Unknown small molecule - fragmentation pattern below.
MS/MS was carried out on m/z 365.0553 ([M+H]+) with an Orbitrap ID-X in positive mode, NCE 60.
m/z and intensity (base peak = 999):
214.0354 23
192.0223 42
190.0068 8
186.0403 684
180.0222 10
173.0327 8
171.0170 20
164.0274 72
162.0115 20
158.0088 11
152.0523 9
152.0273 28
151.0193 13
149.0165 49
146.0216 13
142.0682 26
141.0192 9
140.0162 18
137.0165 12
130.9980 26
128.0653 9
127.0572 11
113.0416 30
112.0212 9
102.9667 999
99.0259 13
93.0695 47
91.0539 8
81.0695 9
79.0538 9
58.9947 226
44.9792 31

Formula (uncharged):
C15H16N4OS3
Propose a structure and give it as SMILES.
CC(C)(C)c1csc(SCC(=O)Nc2cccc3nsnc23)n1
